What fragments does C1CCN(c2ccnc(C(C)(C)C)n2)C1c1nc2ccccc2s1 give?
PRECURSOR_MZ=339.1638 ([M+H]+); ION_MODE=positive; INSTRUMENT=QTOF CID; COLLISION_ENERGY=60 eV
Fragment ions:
#m/e  I(rel)  Ion
149.095  14  C8H11N3+
162.103  20  C9H12N3+
164.119  24  C9H14N3+
173.030  100  C10H7NS+
186.038  24  C11H8NS+
188.053  53  C11H10NS+
